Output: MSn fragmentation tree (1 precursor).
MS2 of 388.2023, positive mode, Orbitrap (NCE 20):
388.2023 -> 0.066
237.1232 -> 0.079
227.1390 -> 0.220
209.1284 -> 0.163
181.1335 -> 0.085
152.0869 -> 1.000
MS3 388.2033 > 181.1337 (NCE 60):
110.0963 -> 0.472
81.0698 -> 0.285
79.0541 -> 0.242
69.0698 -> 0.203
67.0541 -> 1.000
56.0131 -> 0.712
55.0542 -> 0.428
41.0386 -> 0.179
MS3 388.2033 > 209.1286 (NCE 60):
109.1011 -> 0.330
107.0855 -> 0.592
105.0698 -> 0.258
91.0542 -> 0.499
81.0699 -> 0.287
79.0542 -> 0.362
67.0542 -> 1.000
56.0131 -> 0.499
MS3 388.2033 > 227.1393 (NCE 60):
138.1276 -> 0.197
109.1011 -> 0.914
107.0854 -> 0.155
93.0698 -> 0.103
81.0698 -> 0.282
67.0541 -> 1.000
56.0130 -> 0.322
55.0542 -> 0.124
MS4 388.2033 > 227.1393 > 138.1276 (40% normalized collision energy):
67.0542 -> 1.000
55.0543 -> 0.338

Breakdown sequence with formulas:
C21H27FN3O3+ -(C11H10FNO2)-> C10H17N2O+
C21H27FN3O3+ -(C10H10FNO)-> C11H17N2O2+
Ion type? [M+H-H2O]+. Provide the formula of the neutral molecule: C21H28FN3O4. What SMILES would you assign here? CC1CC(C)CC2(C1)NC(=O)N(CC(=O)NC(C)C(O)c1ccc(F)cc1)C2=O.
